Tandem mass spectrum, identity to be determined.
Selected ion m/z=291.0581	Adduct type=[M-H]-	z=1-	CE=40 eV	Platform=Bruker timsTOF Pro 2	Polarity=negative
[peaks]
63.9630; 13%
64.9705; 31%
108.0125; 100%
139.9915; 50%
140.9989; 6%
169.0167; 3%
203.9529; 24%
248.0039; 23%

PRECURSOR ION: C11H16ClN2O3S-
FORMULA: C11H17ClN2O3S
SMILES: O=S(=O)(Nc1ccc(OCCC)c(Cl)c1)N(C)C
